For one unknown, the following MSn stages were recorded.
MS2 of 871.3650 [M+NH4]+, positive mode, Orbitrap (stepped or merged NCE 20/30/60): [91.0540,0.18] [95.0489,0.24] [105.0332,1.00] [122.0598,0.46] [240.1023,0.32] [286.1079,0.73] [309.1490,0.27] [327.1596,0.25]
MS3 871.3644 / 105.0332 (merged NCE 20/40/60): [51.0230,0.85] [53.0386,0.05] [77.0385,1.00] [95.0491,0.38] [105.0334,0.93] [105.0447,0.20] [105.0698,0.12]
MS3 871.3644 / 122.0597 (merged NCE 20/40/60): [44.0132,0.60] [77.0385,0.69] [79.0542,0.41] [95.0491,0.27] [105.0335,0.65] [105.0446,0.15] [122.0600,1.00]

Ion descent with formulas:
C47H55N2O14+, minus C40H50N2O13 gives C7H5O+
C47H55N2O14+, minus C40H47NO13 gives C7H8NO+
{"formula": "C47H51NO14", "class": "Diterpenoids", "smiles": "CC(=O)OC1C(=O)C2(C)C(O)CC3OCC3(OC(C)=O)C2C(OC(=O)c2ccccc2)C2(O)CC(OC(=O)C(O)C(NC(=O)c3ccccc3)c3ccccc3)C(C)=C1C2(C)C"}
